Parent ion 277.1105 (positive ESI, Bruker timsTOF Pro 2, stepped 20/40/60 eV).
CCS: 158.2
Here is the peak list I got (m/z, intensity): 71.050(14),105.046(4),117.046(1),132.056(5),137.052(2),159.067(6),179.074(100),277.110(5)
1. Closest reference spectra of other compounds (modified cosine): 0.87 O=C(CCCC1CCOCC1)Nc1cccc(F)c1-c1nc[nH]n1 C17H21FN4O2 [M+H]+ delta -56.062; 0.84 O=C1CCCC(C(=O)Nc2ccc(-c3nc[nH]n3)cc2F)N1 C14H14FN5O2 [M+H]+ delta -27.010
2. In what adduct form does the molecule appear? [M+H]+
3. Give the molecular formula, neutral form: C13H13FN4O2
4. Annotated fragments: 179.074 C8H8FN4+; 159.067 C8H7N4+; 71.050 C4H7O+
5. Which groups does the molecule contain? amide, benzene ring, aryl fluoride
6. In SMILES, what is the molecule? O=C(Nc1cccc(F)c1-c1nc[nH]n1)C1CCCO1
